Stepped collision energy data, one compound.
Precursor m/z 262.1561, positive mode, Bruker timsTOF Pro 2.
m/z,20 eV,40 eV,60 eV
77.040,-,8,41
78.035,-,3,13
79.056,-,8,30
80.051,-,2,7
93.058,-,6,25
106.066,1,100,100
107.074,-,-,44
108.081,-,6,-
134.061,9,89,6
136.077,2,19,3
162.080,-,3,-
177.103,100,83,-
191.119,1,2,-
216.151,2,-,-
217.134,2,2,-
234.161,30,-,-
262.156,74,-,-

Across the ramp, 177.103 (C10H13N2O+) is the base peak at the low end and 106.066 (C7H8N+) at the high end.
What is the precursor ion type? [M+H]+
What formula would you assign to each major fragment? 234.161 C13H20N3O+; 177.103 C10H13N2O+; 136.077 C8H10NO+; 134.061 C8H8NO+; 107.074 C7H9N+; 106.066 C7H8N+; 93.058 C6H7N+; 78.035 C5H4N+
Molecular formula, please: C14H19N3O2
Any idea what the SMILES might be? CCc1cncc(C(=O)N2CCNC(=O)C2CC)c1
